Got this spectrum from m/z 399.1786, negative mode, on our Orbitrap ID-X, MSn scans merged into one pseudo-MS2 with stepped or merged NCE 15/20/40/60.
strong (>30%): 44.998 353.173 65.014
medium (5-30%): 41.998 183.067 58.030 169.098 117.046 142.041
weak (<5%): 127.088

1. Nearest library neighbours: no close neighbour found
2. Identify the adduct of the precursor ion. [M+HCOO]-
3. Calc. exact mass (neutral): 354.1804
4. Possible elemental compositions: C18H22N6O2 (-0.1 ppm), C12H28Cl2N8 (-2.8 ppm), C13H22F4N6O (+3.6 ppm); 26 CHNOPSFCl formulas within 5 ppm
5. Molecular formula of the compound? C18H22N6O2
6. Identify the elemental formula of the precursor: C19H23N6O4-
7. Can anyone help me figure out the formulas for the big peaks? 353.173 C18H21N6O2-; 142.041 C8H4N3-; 117.046 C7H5N2-; 65.014 C3HN2-; 58.030 C2H4NO-; 41.998 CNO-
8. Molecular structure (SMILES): CC(=O)NC(CC(C)C)c1nc(Cc2nncn2-c2ccccc2)no1
